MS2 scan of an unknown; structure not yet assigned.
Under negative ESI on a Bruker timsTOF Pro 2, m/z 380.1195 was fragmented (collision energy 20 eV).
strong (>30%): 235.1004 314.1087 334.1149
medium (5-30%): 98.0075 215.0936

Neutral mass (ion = [M+HCOO]-): 380.1195 - 44.9982 = 335.1213 Da.
Accurate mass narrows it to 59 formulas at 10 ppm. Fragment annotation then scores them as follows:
C15H18FN5OS -0.9 ppm, 100%
C9H17F4N5O4 -1.1 ppm, 100%
C18H17N5S +2.5 ppm, 100%
C10H13F4N9 -5.1 ppm, 100%
C20H15F2N3 -6.3 ppm, 100%
Fragments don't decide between C15H18FN5OS and C18H17N5S here. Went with C15H18FN5OS (-0.9 ppm, RDBE 9).
Main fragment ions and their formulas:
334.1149 C15H17FN5OS-, loss of formic acid from the adduct (CH2O2)
235.1004 C11H12FN4O-, loss of C5H7NO2S
215.0936 C11H11N4O-, loss of C5H8FNO2S
98.0075 C4H4NS-, loss of C12H15FN4O3
The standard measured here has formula C15H18FN5OS and structure O=C(NCC1CC(F)CN1Cc1cncnc1)Nc1ccsc1.
